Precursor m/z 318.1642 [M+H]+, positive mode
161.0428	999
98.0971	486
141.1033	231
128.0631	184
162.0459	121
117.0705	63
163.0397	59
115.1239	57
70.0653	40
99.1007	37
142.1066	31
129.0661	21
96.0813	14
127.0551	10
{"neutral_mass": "317.1562", "candidate_formulas": "C17H23N3OS (+2.3 ppm), C8H24ClN7O4 (-2.9 ppm), C22H20FN (-3.3 ppm), C18H24NO2P (+7.7 ppm), C10H24FN3O7 (-9.2 ppm); 31 CHNOPSFCl formulas within 10 ppm", "formula": "C17H23N3OS", "precursor_ion": "C17H24N3OS+", "fragments": "161.0428 C10H9S+, 141.1033 C7H13N2O+, 115.1239 C6H15N2+, 98.0971 C6H12N+, 70.0653 C4H8N+", "groups": "tertiary amine; urea; benzene ring; piperidine; thiophene", "smiles": "CC(NC(=O)NC1CCN(C)CC1)c1csc2ccccc12", "instrument": "Bruker timsTOF Pro 2", "collision_energy": "40 eV", "ccs": "173.4"}
